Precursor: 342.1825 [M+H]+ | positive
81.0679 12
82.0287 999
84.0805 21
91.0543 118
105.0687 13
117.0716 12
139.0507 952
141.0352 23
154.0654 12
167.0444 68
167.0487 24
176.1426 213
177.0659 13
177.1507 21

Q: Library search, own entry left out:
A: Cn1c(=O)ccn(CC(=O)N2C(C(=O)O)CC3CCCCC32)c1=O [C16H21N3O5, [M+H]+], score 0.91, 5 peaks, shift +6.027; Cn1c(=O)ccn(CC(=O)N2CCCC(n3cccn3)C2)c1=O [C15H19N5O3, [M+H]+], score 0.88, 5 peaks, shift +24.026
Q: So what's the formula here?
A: C19H23N3O3
Q: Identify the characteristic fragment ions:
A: 91.0543 = benzyl/tropylium; 84.0805 = tetrahydropyridinium (piperidine type)
Q: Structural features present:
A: amide; benzene ring; piperidine; pyrimidine
Q: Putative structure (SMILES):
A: Cn1c(=O)ccn(CC(=O)N2CCCCC2Cc2ccccc2)c1=O
Q: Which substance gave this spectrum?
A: 1-[2-(2-benzylpiperidin-1-yl)-2-oxoethyl]-3-methyl-1,2,3,4-tetrahydropyrimidine-2,4-dione
Q: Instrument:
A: Bruker timsTOF Pro 2
Q: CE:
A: 40 eV
Q: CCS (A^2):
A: 178.0
